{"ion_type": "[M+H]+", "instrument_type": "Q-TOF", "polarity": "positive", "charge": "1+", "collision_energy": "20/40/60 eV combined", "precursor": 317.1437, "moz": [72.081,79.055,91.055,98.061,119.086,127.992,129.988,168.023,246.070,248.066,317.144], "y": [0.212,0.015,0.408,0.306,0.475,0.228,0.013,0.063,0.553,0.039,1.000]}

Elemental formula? C16H20N4OS
What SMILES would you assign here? CC(C)(c1ccccc1)c1nnc(NC(=O)N2CCCC2)s1
